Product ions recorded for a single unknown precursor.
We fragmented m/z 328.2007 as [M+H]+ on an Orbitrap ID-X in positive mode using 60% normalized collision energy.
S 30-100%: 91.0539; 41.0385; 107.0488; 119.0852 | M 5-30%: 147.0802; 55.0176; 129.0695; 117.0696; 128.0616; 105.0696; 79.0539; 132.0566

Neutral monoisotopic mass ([M+H]+): 328.2007 - 1.0073 = 327.1934 Da
5 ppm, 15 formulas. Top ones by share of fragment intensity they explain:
C12H22FN9O +0.9 ppm, 100%
C14H26ClN7 -1.2 ppm, 72%
C17H24F3N3 +3.6 ppm, 74%
C19H25N3O2 -3.8 ppm, 100%
C15H21N9 +4.4 ppm, 74%
Tied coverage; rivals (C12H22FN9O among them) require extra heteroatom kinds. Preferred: C19H25N3O2, -3.8 ppm, RDBE 9.
Can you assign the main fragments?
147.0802 C10H11O+, loss of C9H15N3O
129.0695 C10H9+, loss of C9H17N3O2
119.0852 C9H11+, loss of C10H15N3O2
107.0488 C7H7O+, loss of C12H19N3O; hydroxybenzyl
91.0539 C7H7+, loss of C12H19N3O2; benzyl/tropylium
55.0176 C3H3O+, loss of C16H23N3O
41.0385 C3H5+, loss of C16H21N3O2
Matched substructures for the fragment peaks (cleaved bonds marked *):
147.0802 *Cc1ccc(OC2CC2)cc1
107.0488 *Cc1ccc(O*)cc1
91.0539 *Cc1ccc(*)cc1
55.0176 *OC1CC1
Spectrum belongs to rac-(1R,2R)-2-{[(4-cyclopropoxyphenyl)methyl]amino}-4-[(1H-pyrazol-1-yl)methyl]cyclopentan-1-ol (C19H25N3O2); structure given as OC1CC(Cn2cccn2)CC1NCc1ccc(OC2CC2)cc1.
